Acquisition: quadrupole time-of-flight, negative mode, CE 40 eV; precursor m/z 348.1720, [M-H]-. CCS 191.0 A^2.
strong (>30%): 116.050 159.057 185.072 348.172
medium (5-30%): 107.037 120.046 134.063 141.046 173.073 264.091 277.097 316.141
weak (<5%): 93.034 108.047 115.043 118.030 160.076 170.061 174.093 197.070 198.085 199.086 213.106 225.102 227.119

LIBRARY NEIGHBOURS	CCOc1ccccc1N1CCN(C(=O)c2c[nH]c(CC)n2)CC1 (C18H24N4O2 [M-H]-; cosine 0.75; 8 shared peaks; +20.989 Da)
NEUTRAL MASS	349.1790
FORMULA	C21H23N3O2
NAME	N-[1-(2-methoxyphenyl)piperidin-4-yl]-1H-indole-7-carboxamide
SMILES	c12cccc(C(=O)NC3CCN(c4ccccc4OC)CC3)c1[nH]cc2
